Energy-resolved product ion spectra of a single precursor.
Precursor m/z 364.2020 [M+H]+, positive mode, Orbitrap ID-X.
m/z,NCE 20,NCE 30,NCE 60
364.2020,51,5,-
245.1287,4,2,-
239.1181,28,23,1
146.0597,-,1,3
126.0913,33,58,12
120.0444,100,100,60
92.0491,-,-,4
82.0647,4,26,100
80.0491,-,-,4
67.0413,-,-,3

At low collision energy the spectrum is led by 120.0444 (C7H6NO+); at high energy, 82.0647 (C5H8N+) takes over.
{"fragments": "239.1181 C15H15N2O+; 126.0913 C7H12NO+; 120.0444 C7H6NO+; 82.0647 C5H8N+", "formula": "C22H25N3O2", "smiles": "O=C(CCC1CCNC1)Nc1ccc(C(=O)N2CCc3ccccc32)cc1"}
